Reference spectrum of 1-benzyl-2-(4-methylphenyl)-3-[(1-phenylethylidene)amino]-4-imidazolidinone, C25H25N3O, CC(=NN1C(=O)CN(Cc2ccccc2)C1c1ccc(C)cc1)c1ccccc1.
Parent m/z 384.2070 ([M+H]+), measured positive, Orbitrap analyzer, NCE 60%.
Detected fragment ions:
high [over 30%]: 91.054 [C7H7+]. mid [5 to 30%]: 105.070 [C8H9+] 118.065 [C8H8N+] 120.080 [C8H10N+] 237.139 [C16H17N2+]. low [up to 5%]: 65.038 77.038 [C6H5+] 95.049.
